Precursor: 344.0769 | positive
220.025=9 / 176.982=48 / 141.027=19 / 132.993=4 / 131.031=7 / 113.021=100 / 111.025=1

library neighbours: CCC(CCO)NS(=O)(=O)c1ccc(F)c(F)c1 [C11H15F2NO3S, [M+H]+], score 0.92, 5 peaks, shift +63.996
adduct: [M+H]+
neutral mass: 343.0690
formula: C15H15F2NO4S
fragments: 220.025 C8H8F2NO2S+; 176.982 C6H3F2O2S+; 113.021 C6H3F2+
groups: methoxy, sulfonamide, benzene ring, aryl fluoride
smiles: N(CCOc1ccccc1OC)S(=O)(=O)c1cc(F)cc(F)c1
instrument: Bruker timsTOF Pro 2
collision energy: 40 eV
ccs: 181.9
